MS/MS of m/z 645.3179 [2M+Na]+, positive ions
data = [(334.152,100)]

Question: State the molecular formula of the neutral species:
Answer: C18H21N3O2
Question: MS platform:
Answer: Bruker timsTOF Pro 2
Question: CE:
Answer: 40 eV
Question: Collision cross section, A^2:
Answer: 242.7
